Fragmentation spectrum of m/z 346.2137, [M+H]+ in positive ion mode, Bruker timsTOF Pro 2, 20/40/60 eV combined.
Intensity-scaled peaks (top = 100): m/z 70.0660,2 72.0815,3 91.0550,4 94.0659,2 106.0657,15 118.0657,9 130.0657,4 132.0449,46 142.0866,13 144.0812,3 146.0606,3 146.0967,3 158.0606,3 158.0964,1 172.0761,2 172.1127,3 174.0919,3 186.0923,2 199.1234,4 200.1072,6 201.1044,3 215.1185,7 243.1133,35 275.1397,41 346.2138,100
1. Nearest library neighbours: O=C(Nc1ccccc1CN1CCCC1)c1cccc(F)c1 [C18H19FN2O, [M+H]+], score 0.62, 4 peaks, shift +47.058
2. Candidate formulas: C13H29F2N3O5 (-3.2 ppm), C19H27N3O3 (+3.4 ppm), C16H28F5NO (-7.8 ppm); 26 CHNOPSFCl formulas within 10 ppm
3. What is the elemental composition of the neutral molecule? C19H27N3O3
4. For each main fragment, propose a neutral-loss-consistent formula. 275.1397 C15H19N2O3+, 243.1133 C14H15N2O2+, 215.1185 C13H15N2O+, 200.1072 C13H14NO+, 142.0866 C7H12NO2+, 132.0449 C8H6NO+, 118.0657 C8H8N+, 106.0657 C7H8N+
5. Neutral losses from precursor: C4H9N (pyrrolidine) to 275.1397
6. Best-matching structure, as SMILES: COC(=O)N1CCCC(C(=O)Nc2ccccc2CN2CCCC2)C1
